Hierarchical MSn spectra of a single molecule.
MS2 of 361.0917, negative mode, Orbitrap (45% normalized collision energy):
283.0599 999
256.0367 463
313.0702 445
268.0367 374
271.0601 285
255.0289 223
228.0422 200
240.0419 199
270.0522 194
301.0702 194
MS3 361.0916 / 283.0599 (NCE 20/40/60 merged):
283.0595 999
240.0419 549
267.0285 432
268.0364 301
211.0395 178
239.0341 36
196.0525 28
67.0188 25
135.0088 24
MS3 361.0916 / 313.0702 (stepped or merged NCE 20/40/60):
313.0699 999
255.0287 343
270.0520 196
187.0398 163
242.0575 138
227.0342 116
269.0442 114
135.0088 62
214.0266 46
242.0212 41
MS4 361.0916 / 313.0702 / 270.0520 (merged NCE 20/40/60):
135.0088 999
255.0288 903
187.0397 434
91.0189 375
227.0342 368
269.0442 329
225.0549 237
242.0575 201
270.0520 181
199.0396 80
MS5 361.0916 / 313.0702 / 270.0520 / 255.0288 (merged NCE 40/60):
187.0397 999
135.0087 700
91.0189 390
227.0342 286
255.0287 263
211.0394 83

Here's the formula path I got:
C18H17O8-, minus C2H6O3 gives C16H11O5-
C18H17O8-, minus CH4O2 gives C17H13O6-, minus C2H3O gives C15H10O5-, minus CH3 gives C14H7O5-
1. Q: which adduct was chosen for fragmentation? [M-H]-
2. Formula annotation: C18H18O8
3. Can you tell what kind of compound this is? Organoheterocyclic compounds > Benzopyrans > 1-benzopyrans
4. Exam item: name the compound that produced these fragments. Secosterigmatocystin
5. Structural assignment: COc1cc(O)c(C(CO)C(O)CO)c2oc3cccc(O)c3c(=O)c12
6. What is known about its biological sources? Bipolaris sorokiniana, Aspergillus nidulans
